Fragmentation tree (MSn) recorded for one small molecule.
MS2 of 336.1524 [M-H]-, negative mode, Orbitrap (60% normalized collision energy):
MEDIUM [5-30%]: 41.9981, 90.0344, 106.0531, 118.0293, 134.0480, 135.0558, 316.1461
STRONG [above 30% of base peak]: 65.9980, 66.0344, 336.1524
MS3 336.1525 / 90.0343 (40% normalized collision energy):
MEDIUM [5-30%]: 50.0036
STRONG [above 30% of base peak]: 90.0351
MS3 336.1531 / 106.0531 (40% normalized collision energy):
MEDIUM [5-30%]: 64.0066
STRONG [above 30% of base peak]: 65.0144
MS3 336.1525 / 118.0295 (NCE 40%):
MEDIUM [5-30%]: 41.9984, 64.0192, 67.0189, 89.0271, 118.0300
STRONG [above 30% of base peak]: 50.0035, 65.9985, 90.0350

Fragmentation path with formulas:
C17H20F2N3O2-, minus C11H16F2N2O2 gives C6H4N-
C17H20F2N3O2-, minus C11H14F2NO2 gives C6H6N2-
C17H20F2N3O2-, minus C10H16F2N2O gives C7H4NO-
Which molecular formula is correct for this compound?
C17H21F2N3O2
What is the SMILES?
FC(F)CC1CC2CCC(C1)N2C(=O)c1cnc(C2CC2)[nH]c1=O
